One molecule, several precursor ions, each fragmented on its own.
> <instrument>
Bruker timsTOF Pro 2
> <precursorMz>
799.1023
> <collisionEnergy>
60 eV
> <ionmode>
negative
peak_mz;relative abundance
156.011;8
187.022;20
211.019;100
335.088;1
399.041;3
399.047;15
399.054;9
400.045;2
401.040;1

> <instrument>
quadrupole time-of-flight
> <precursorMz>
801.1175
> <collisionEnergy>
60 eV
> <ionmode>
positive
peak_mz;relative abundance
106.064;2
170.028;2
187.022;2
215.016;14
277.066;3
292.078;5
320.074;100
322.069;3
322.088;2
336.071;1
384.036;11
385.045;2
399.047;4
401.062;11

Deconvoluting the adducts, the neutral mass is 400.0548 from 799.1023 as [2M-H]-, 400.0551 from 801.1175 as [2M+H]+.
formula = C19H16N2O4S2
fragments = from the [2M-H]- precursor, 187.022 C11H7OS-, 156.011 C6H6NO2S-
smiles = s1c(C(=O)NCc2ccc(S(N)(=O)=O)cc2)cc2c1-c1ccccc1OC2
